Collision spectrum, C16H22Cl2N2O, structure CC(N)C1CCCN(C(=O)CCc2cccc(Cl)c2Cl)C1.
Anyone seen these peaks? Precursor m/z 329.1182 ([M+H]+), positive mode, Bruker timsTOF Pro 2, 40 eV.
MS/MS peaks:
84.0817/4 = C5H10N+,112.1130/100 = C7H14N+,137.0159/11 = C8H6Cl+,158.9768/5 = C7H5Cl2+,172.9930/77 = C8H7Cl2+,312.0935/7 = C16H20Cl2NO+
Collision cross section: 165.3
